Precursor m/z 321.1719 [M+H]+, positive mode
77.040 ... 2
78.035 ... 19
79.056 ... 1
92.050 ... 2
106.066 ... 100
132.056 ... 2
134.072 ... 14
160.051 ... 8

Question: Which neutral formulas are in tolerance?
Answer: C19H20N4O (+2.8 ppm), C11H21F5N4O (+3.3 ppm), C19H28S2 (+4.3 ppm), C17H30Cl2O (-8.6 ppm); 29 CHNOPSFCl formulas within 10 ppm
Question: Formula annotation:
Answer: C19H20N4O
Question: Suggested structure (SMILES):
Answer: O=C(CC1CC1)Nc1nc2ccccc2n1CCc1ccccn1
Question: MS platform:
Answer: Bruker timsTOF Pro 2
Question: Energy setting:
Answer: 60 eV
Question: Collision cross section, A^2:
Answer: 175.8
